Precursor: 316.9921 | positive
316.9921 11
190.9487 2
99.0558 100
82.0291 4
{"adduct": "[M+H]+", "formula": "C12H10Cl2N2O2S", "fragments": "99.0558 C4H7N2O+; 82.0291 C4H4NO+", "smiles": "Cc1cc(NC(=O)CSc2c(Cl)cccc2Cl)on1", "instrument": "Bruker timsTOF Pro 2", "collision_energy": "20 eV", "ccs": "166.2"}
